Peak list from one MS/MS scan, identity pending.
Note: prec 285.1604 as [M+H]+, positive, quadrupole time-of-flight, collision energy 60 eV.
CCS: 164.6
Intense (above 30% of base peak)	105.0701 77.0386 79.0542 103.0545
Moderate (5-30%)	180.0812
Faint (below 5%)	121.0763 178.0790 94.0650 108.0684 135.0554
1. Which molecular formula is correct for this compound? C17H20N2O2
2. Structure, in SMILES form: N(Cc1ccccc1C)c1ccccc1NC(=O)C(C)O
